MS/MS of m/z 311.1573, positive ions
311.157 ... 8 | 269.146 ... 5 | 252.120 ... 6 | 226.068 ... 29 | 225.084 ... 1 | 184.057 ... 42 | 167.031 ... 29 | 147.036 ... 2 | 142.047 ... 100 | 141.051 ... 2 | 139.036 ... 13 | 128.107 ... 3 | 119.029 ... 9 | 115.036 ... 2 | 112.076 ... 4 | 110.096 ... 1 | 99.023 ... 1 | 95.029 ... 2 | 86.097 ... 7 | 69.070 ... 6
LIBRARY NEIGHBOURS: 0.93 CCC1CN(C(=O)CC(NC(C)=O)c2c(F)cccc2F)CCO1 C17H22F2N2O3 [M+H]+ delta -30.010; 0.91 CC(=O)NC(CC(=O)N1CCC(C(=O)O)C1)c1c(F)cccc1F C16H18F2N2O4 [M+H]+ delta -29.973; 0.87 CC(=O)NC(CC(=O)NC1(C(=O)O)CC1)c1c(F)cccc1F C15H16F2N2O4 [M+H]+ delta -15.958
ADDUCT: [M+H]+
FORMULA: C16H20F2N2O2
FRAGMENTS: 226.068 C11H10F2NO2+, 184.057 C9H8F2NO+, 142.047 C7H6F2N+
SMILES: CC(=O)NC(CC(=O)NC1CCCC1)c1c(F)cccc1F
INSTRUMENT: Bruker timsTOF Pro 2
COLLISION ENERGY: 20/40/60 eV combined
CCS: 173.0
